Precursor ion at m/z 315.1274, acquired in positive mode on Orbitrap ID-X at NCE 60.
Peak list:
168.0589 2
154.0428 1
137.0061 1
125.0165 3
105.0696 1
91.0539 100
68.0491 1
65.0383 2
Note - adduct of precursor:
[M+H]+
Neutral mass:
314.1201
Q: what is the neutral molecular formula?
C16H18N4OS
Product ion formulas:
91.0539 C7H7+
Motif-indicating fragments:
91.0539 = benzyl/tropylium
Output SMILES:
O=C1CN(c2nnc(C3CC3)s2)CCN1Cc1ccccc1
